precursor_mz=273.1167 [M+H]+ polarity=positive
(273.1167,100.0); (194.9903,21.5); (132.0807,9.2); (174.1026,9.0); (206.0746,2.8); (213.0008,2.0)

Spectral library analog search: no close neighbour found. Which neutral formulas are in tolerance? C14H16N4S (-0.5 ppm), C11H14F2N4O2 (+3.5 ppm), C11H17FN4OS (-4.7 ppm); 12 CHNOPSFCl formulas within 5 ppm. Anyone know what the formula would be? C14H16N4S. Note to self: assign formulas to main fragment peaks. 132.0807 C9H10N+. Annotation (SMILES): c1(C2CC2)nsc(N2CCCC2c2cccnc2)n1. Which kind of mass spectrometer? Orbitrap ID-X. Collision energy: 20% (normalized).
